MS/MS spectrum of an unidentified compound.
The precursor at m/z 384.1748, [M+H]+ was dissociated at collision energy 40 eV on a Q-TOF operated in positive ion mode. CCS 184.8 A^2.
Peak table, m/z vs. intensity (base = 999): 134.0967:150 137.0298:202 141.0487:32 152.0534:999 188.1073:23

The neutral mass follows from [M+H]+ as 384.1748 - 1.0073 = 383.1675 Da.
Taking C21H25N3O2S from the 80 candidates at 10 ppm (+2.0 ppm error, RDBE 11).
Fragment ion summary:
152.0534 C8H10NS+, loss of C13H16N2O2
141.0487 C6H9N2S+, loss of C15H17NO2
137.0298 C7H7NS+, loss of C14H19N2O2
134.0967 C9H12N+, loss of C12H14N2O2S
Substructure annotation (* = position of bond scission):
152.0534 *C1(c2nc(C)cs2)CCC1
137.0298 *c1csc(C2(*)CCC2)n1
134.0967 *CN(*)c1cccc(C)c1C
Solution: 1-(2,3-dimethylphenyl)-N-[1-(4-methyl-1,3-thiazol-2-yl)cyclobutyl]-5-oxopyrrolidine-3-carboxamide (C21H25N3O2S), SMILES Cc1csc(C2(NC(=O)C3CC(=O)N(c4cccc(C)c4C)C3)CCC2)n1.
